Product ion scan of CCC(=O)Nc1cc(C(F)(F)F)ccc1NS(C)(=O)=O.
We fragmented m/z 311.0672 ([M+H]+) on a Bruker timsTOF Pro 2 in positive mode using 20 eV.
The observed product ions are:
255.0412:848[C8H10F3N2O2S+] 232.0818:23[C10H11F3N2O+] 203.0417:24 176.0557:999
